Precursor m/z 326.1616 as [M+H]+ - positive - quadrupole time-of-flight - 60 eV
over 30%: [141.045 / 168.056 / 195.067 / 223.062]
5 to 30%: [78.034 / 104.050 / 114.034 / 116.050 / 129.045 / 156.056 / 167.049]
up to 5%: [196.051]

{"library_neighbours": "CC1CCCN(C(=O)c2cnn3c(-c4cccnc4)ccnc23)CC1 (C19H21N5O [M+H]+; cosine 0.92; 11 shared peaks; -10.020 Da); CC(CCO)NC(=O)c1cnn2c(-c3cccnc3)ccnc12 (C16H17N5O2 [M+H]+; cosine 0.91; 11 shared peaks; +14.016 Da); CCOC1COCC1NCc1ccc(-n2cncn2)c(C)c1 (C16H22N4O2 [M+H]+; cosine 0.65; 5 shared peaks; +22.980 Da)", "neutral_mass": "325.1539", "formula": "C17H19N5O2", "precursor_ion": "C17H20N5O2+", "smiles": "CCC(C)(O)CNC(=O)c1cnn2c(-c3cccnc3)ccnc12"}
